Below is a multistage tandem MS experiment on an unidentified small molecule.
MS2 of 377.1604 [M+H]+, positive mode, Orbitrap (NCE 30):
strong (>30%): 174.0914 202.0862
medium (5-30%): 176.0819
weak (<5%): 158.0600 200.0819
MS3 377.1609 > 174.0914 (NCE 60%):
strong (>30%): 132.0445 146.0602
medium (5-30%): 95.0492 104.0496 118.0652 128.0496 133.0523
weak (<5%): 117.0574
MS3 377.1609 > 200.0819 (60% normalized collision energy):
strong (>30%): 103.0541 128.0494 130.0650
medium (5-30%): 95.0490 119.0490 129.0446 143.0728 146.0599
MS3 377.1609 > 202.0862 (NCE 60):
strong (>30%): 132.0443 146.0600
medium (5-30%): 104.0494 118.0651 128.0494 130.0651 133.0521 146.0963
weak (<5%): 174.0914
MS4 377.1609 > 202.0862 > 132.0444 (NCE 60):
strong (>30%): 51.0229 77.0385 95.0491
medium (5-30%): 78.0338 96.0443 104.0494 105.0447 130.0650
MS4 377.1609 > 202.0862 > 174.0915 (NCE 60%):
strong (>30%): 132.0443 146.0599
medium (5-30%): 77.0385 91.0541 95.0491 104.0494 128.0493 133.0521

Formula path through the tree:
C21H21N4O3+ -(C10H9N3O2)-> C11H12NO+
C21H21N4O3+ -(C10H11NO2)-> C11H10N3O+
C21H21N4O3+ -(C9H9N3O)-> C12H12NO2+ -(C4H6O)-> C8H6NO+
C21H21N4O3+ -(C9H9N3O)-> C12H12NO2+ -(CO)-> C11H12NO+
- Write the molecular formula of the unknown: C21H20N4O3
- Tentative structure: C1c2ccccc2NC(=O)C1CCC(=O)Nc1c(-c2ccccc2)[nH][nH]c1=O
- What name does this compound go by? 3-(2-oxo-1,2,3,4-tetrahydroquinolin-3-yl)-N-(3-oxo-5-phenyl-2,3-dihydro-1H-pyrazol-4-yl)propanamide
